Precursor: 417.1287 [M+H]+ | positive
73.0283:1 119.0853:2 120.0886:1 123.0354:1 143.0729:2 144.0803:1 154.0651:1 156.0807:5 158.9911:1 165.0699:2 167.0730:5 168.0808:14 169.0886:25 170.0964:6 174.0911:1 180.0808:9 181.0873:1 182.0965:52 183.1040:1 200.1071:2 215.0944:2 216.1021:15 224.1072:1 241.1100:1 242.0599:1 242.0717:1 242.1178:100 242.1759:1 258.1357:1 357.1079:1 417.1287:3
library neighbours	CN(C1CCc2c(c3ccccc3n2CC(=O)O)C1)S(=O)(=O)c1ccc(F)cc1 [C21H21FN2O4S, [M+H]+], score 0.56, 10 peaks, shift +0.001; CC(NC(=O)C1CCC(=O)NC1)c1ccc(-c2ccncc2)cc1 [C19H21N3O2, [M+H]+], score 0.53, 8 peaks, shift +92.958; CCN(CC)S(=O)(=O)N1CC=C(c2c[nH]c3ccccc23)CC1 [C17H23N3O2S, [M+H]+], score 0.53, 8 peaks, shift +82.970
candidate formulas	C16H24F3O7P (+0.6 ppm), C14H26F5O4PS (+1.1 ppm), C21H21FN2O4S (+2.0 ppm), C18H20ClF3N4O2 (-3.0 ppm), C10H21ClF4N6O5 (+3.9 ppm); 108 CHNOPSFCl formulas within 5 ppm
formula	C21H21FN2O4S
fragments	242.1178 C15H16NO2+, 216.1021 C13H14NO2+, 182.0965 C13H12N+, 180.0808 C13H10N+, 170.0964 C12H12N+, 168.0808 C12H10N+, 156.0807 C11H10N+
class	Carbazoles
smiles	O=C(O)CCn1c2c(c3ccccc31)CC(NS(=O)(=O)c1ccc(F)cc1)CC2
name	Ramatroban
instrument	Orbitrap ID-X
collision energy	merged NCE 20/30/60
